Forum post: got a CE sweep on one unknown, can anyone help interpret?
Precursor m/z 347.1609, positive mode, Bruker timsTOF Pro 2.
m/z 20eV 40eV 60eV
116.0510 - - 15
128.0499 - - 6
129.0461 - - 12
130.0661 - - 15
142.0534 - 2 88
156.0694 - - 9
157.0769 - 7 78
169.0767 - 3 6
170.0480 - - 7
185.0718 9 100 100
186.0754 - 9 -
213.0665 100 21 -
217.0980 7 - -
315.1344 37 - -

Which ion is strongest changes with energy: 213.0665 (C12H9N2O2+) at the low end, 185.0718 (C11H9N2O+) at the high end.
{"adduct": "[M+H]+", "fragments": "315.1344 C17H19N2O4+, 213.0665 C12H9N2O2+, 185.0718 C11H9N2O+, 157.0769 C10H9N2+, 142.0534 C9H6N2+, 130.0661 C9H8N+", "formula": "C18H22N2O5", "name": "methyl 1-methyl-3-{2-[(oxolan-2-yl)methoxy]acetamido}-1H-indole-2-carboxylate", "smiles": "COC(=O)c1c(NC(=O)COCC2CCCO2)c2ccccc2n1C"}
